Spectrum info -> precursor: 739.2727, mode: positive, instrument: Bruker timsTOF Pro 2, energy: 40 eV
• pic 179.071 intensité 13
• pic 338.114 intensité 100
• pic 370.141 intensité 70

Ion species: [2M+H]+
What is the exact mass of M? 369.1325
Which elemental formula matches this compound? C19H19N3O5
Molecular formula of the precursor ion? C38H39N6O10+
Proposed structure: COC(=O)c1n[nH]c2ccc(NC(=O)c3cc(OC)c(C)c(OC)c3)cc12
